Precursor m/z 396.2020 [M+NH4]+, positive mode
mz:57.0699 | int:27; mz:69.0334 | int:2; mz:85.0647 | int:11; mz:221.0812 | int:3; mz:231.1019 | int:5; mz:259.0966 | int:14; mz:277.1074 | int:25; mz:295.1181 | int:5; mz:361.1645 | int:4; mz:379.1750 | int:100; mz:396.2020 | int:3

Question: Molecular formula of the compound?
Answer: C20H26O7
Question: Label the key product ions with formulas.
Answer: 379.1750 C20H27O7+, 361.1645 C20H25O6+, 295.1181 C15H19O6+, 277.1074 C15H17O5+, 259.0966 C15H15O4+, 231.1019 C14H15O3+, 85.0647 C5H9O+, 57.0699 C4H9+
Question: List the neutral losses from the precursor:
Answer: H3N (ammonia from the adduct) to 379.1750
Question: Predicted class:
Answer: Lipids and lipid-like molecules > Prenol lipids > Terpene lactones
Question: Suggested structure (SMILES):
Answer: C=C1C(=O)OC2C1CC(=O)C(C)C(O)(C(=O)C=CC)C2OC(=O)C(C)CC
Question: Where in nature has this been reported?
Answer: Ratibida columnifera
Question: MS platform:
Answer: Orbitrap ID-X
Question: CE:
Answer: 15% (normalized)
